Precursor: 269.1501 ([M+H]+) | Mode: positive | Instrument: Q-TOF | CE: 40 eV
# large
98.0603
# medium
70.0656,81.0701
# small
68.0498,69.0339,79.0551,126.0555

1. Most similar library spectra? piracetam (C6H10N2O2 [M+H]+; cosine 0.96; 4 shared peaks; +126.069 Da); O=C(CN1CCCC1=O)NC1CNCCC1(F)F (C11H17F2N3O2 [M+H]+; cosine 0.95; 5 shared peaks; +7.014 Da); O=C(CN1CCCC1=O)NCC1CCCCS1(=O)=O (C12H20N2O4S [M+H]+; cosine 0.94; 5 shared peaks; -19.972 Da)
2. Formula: C13H20N2O4
3. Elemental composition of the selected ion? C13H21N2O4+
4. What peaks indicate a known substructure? 70.0656 = pyrrolinium (proline/pyrrolidine immonium)
5. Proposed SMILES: O=C(CN1CCCC1=O)NC1CCC(C(=O)O)CC1
6. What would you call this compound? 4-[2-(2-oxopyrrolidin-1-yl)acetamido]cyclohexane-1-carboxylic acid
